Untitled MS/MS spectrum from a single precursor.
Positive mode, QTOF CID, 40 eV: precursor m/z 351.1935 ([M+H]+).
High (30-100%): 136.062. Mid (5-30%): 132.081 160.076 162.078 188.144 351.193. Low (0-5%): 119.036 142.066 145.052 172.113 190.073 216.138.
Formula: C19H22N6O
Smiles: CC(C(=O)Nc1ccc2c(c1)CCCCC2)n1cnc2c(N)ncnc21
